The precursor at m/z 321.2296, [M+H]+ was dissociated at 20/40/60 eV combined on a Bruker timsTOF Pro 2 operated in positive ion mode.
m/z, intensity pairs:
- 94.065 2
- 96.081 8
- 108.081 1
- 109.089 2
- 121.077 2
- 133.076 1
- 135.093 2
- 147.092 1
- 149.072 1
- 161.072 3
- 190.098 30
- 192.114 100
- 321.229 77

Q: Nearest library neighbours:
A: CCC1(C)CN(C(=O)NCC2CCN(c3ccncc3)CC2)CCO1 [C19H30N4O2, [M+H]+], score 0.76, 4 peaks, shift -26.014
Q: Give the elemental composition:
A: C17H28N4O2
Q: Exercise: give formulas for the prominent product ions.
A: 192.114 C10H14N3O+; 190.098 C10H12N3O+; 96.081 C6H10N+
Q: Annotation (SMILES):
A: CC1CC(CNC(=O)c2c[nH]c(C3CCN(C)CC3)n2)C(C)O1
